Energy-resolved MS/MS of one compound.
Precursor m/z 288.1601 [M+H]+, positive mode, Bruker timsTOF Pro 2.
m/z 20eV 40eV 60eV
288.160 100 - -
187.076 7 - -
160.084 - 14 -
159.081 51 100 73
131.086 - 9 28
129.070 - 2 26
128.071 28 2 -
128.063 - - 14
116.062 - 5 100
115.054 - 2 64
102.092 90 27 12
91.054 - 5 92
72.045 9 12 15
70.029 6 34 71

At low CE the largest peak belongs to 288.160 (C17H22NO3+); by high CE, 116.062 (C9H8+) is largest.
{"fragments": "159.081 C11H11O+; 131.086 C10H11+; 129.070 C10H9+; 128.071 C6H10NO2+; 128.063 C10H8+; 116.062 C9H8+; 115.054 C9H7+; 102.092 C5H12NO+", "formula": "C17H21NO3", "smiles": "CC1COCCN1C(=O)Cc1coc2c(C)c(C)ccc12", "name": "2-(6,7-dimethyl-1-benzofuran-3-yl)-1-(3-methylmorpholin-4-yl)ethan-1-one"}
